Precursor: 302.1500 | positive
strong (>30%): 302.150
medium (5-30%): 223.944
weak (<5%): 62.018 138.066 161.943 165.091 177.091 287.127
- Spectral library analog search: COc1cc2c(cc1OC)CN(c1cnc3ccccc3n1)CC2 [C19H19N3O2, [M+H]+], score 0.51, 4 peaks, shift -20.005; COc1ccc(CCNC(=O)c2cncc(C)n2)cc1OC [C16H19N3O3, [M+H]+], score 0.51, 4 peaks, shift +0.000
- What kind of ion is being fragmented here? [M+H]+
- Which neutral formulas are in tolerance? C16H19N3O3 (+0.3 ppm), C14H21F2N3S (+1.0 ppm), C9H25ClN5O2P (-2.4 ppm); 14 CHNOPSFCl formulas within 5 ppm
- Candidate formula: C16H19N3O3
- Identify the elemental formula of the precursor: C16H20N3O3+
- Enter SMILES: COc1cc(N2CCc3cc(OC)c(OC)cc3C2)ncn1
- Which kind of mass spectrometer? Orbitrap ID-X
- Collision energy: NCE 20%
